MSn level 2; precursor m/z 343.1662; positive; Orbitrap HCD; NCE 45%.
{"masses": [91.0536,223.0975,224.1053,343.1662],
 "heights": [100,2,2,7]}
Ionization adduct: [M+H]+
Possible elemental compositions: C12H22N8O2S (+0.8 ppm), C20H18N6 (-1.1 ppm), C9H23FN8O3S (-2.5 ppm), C19H22N2O4 (+2.8 ppm); 27 CHNOPSFCl formulas within 5 ppm
Which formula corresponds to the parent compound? C20H18N6
Main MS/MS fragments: 91.0536 C7H7+
SMILES: c1ccc(Cn2nnc3c(N4CCCc5ccccc54)ncnc32)cc1
